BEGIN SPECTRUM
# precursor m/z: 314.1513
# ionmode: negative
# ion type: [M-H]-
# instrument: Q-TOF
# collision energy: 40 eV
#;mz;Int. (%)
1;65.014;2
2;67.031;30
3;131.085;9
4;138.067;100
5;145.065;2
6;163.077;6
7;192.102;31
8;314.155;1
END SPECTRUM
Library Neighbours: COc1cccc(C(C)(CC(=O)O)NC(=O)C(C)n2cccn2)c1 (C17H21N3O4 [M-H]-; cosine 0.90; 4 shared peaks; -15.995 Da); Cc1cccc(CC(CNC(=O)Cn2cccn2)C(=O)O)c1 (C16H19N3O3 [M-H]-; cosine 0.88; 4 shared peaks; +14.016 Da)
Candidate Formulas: C17H21N3O3 (+0.9 ppm), C11H27Cl2N5O (-2.2 ppm), C14H28ClF2NS (-4.2 ppm); 34 CHNOPSFCl formulas within 10 ppm
Formula: C17H21N3O3
Groups: carboxylic acid; amide; benzene ring; pyrazole
Smiles: Cc1cccc(CC(CNC(=O)C(C)n2cccn2)C(=O)O)c1
Name: 2-[(3-methylphenyl)methyl]-3-[2-(1H-pyrazol-1-yl)propanamido]propanoic acid
